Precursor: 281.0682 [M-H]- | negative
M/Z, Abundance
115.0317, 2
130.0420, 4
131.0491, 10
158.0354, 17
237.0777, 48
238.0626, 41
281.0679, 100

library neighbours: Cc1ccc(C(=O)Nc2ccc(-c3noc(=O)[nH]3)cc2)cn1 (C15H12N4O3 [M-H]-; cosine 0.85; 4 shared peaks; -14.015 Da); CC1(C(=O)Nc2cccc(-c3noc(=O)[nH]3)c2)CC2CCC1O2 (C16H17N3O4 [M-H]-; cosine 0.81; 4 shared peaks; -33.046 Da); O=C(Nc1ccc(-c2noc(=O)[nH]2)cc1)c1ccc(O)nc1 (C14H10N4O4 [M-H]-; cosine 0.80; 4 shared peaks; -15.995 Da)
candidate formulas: C14H10N4O3 (+0.7 ppm), C11H19FO3S2 (-1.7 ppm), C14H18O2S2 (+2.3 ppm), C13H14O7 (+5.4 ppm), C8H12F2N4O5 (-7.4 ppm); 34 CHNOPSFCl formulas within 10 ppm
formula: C14H10N4O3
precursor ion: C14H9N4O3-
smiles: O=C(Nc1ccc(-c2noc(=O)[nH]2)cc1)c1ccncc1
instrument: Bruker timsTOF Pro 2
collision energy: 20/40/60 eV combined
ccs: 256.4
